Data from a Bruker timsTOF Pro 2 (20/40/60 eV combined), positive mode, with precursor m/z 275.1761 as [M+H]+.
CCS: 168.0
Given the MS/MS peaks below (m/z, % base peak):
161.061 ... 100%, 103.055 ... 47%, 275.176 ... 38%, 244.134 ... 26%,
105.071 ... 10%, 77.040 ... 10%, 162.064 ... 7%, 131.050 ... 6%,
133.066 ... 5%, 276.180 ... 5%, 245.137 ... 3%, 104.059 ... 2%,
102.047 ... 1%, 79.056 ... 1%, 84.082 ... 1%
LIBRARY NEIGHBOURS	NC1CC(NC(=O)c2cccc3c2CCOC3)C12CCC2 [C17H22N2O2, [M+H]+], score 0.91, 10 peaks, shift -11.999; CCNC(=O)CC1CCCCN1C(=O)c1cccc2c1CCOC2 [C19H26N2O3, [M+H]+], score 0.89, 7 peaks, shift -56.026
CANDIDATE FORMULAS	C16H22N2O2 (+2.5 ppm), C11H22F4N2O (+7.3 ppm), C9H19FN8O (+8.2 ppm), C13H26N2O2S (-9.8 ppm); 9 CHNOPSFCl formulas within 10 ppm
FORMULA	C16H22N2O2
FRAGMENTS	244.134 C15H18NO2+; 161.061 C10H9O2+; 103.055 C8H7+
SMILES	C1(NC)CCCN(C(=O)c2cccc3c2CCOC3)C1
